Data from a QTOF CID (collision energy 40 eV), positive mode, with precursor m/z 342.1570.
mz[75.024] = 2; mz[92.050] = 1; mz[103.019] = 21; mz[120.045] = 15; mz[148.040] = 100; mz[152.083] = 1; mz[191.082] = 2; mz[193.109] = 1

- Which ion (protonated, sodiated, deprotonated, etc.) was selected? [M+H]+
- Neutral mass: 341.1488
- Anyone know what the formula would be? C17H19N5O3
- What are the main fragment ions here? 148.040 C8H6NO2+, 120.045 C7H6NO+, 103.019 C7H3O+
- Elucidated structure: COc1ccnc(N2CCN(C(=O)c3ccc(C(N)=O)cc3)CC2)n1
